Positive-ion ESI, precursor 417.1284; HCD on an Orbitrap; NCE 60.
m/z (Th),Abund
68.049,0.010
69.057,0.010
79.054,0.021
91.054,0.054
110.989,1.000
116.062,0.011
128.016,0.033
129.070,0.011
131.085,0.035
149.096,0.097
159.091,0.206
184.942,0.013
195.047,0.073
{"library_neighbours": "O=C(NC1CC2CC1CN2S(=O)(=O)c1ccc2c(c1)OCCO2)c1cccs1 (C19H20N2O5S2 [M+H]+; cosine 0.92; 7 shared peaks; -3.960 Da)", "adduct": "[M+H]+", "candidate_formulas": "C32H16O (+2.4 ppm), C20H26ClFO4S (-3.2 ppm), C21H24N2O3S2 (-4.1 ppm); 110 CHNOPSFCl formulas within 5 ppm", "formula": "C21H24N2O3S2", "diagnostic_ions": "91.054 = benzyl/tropylium", "groups": "amide; sulfonamide; benzene ring; piperidine; pyrrolidine; thiophene", "smiles": "O=C(NC1CC2CC1CN2S(=O)(=O)c1ccc2c(c1)CCCC2)c1cccs1"}
